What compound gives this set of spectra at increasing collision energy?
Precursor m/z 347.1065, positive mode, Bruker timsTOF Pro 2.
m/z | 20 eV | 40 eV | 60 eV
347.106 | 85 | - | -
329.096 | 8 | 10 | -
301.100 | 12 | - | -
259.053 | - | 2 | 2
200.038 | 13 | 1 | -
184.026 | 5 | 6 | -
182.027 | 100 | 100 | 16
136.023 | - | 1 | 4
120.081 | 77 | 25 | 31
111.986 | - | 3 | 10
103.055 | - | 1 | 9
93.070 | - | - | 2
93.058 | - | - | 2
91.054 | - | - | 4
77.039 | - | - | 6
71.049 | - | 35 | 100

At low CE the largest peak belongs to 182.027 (C8H8NO2S+); by high CE, 71.049 (C4H7O+) is largest.
ADDUCT	[M+H]+
FRAGMENTS	301.100 C16H17N2O2S+; 182.027 C8H8NO2S+; 120.081 C8H10N+; 71.049 C4H7O+
FORMULA	C17H18N2O4S
SMILES	CC(C(=O)O)c1ccc(NC(=O)c2csc(C3CCCO3)n2)cc1
